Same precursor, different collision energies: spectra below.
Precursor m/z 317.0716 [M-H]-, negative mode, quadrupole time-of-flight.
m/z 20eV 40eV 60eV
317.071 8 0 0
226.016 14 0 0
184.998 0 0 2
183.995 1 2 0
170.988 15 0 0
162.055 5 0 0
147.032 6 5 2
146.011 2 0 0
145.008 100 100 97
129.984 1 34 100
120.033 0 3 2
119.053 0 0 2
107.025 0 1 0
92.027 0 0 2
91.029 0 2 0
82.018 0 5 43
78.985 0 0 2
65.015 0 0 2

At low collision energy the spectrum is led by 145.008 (C4H5N2O2S-); at high energy, 129.984 (C3H2N2O2S-) takes over.
{"formula": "C14H14N4O3S", "smiles": "CS(=O)(=O)c1nccn1Cc1nc(Cc2ccccc2)no1", "name": "3-benzyl-5-[(2-methanesulfonyl-1H-imidazol-1-yl)methyl]-1,2,4-oxadiazole"}
